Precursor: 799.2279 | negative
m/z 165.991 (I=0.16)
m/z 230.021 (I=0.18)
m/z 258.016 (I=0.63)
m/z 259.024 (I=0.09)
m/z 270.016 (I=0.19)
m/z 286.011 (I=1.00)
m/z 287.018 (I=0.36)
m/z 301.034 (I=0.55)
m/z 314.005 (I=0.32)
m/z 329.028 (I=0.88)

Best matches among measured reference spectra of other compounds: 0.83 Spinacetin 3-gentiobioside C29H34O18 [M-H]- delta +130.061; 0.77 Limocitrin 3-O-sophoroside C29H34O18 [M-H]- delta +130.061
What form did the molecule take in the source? [M-H]-
What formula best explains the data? C35H44O21
Which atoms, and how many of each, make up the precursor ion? C35H43O21-
Unsaturation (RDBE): 14
Can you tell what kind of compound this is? Flavonoids / Flavonoid glycosides
Structure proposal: COc1cc(-c2oc3cc(O)c(OC)c(O)c3c(=O)c2OC2OC(COC3OC(C)C(O)C(O)C3O)C(O)C(O)C2OC2OC(C)C(O)C(O)C2O)ccc1O
Instrument: Orbitrap ID-X
Energy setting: NCE 60%
